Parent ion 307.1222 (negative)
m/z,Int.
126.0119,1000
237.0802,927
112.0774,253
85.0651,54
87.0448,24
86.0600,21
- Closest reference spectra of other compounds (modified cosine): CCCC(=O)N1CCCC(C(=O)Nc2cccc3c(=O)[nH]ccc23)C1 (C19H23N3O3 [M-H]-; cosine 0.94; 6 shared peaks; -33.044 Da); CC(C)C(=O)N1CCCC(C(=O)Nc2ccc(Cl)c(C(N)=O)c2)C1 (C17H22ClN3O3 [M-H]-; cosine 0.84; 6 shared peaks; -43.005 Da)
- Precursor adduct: [M-H]-
- Give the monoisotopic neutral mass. 308.1292
- Formulas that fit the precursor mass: C11H18F2N4O4 (-0.4 ppm), C16H21ClN2O2 (+1.0 ppm), C11H22Cl2N6 (+3.8 ppm), C9H20N6O4S (+9.1 ppm); 37 CHNOPSFCl formulas within 10 ppm
- Give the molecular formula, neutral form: C16H21ClN2O2
- Which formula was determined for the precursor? C16H20ClN2O2-
- Fragmentation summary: 237.0802 C12H14ClN2O-; 126.0119 C6H5ClN-; 112.0774 C6H10NO-; 85.0651 C5H9O-
- Interpret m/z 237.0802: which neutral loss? C4H6O
- Please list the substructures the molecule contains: amide, benzene ring, piperidine, aryl chloride
- Proposed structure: CCCC(=O)N1CCCC(C(=O)Nc2cccc(Cl)c2)C1
- MS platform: Bruker timsTOF Pro 2
- Energy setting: 40 eV
- Collision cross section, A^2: 177.4
